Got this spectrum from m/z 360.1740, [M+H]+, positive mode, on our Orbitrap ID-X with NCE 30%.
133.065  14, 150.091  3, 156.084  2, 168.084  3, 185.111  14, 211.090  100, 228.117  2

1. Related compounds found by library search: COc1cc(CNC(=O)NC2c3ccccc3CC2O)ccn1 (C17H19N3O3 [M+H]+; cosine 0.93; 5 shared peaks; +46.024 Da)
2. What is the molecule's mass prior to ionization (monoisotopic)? 359.1667
3. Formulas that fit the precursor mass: C19H25N3O2S (-0.1 ppm), C10H27FN7O2PS (-0.4 ppm), C11H27ClFN7OS (-0.9 ppm), C14H28F2NO5P (-1.6 ppm), C11H29N5O4S2 (+1.7 ppm); 32 CHNOPSFCl formulas within 5 ppm
4. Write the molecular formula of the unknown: C19H25N3O2S
5. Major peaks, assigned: 211.090 C10H15N2OS+, 185.111 C9H17N2S+, 133.065 C9H9O+
6. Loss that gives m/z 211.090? C9H11NO
7. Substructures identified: alcohol, urea, benzene ring, thiazole
8. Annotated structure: c1(C(C)(C)C)nc(CCNC(=O)NC2c3ccccc3CC2O)cs1
